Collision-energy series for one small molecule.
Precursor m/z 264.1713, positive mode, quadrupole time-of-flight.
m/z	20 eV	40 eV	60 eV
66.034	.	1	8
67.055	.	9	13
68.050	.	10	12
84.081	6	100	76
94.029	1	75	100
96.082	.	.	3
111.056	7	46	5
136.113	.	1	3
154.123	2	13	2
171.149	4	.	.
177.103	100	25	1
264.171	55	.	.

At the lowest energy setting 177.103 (C10H13N2O+) is the base peak; at the highest, 94.029 (C5H4NO+) is.
ADDUCT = [M+H]+
FRAGMENTS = 177.103 C10H13N2O+; 154.123 C9H16NO+; 111.056 C5H7N2O+; 94.029 C5H4NO+; 84.081 C5H10N+; 68.050 C4H6N+; 67.055 C5H7+
FORMULA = C14H21N3O2
SMILES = O=C(NC1CCCC1N1CCC(O)C1)c1ccc[nH]1
